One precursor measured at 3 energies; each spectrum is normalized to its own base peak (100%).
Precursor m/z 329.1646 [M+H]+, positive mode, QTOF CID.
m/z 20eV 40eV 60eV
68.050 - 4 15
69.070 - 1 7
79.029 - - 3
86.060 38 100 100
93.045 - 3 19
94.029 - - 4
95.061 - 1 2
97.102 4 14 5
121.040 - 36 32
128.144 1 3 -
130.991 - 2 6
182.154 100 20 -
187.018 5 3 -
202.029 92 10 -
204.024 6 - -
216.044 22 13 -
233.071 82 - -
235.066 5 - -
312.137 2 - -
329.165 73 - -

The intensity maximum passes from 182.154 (C11H20NO+) at low energy to 86.060 (C4H8NO+) at high energy.
{"formula": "C14H24N4O3S", "smiles": "CN(C(=O)CCn1cc(S(N)(=O)=O)cn1)C1CCCCCC1"}
